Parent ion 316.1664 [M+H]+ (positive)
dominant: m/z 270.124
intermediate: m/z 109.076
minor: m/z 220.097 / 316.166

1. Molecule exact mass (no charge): 315.1583
2. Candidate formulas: C17H21N3O3 (+2.6 ppm), C14H25ClF3NO (+4.6 ppm), C9H26ClN7OS (-5.3 ppm), C11H22N7O2P (+5.9 ppm); 33 CHNOPSFCl formulas within 10 ppm
3. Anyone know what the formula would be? C17H21N3O3
4. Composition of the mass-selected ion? C17H22N3O3+
5. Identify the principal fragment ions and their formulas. 270.124 C15H16N3O2+, 109.076 C6H9N2+
6. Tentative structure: C1COc2ccc(C(=O)OCC)cc2N1Cc1ccnn1CC
7. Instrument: Bruker timsTOF Pro 2
8. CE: 20 eV
9. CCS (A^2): 176.5
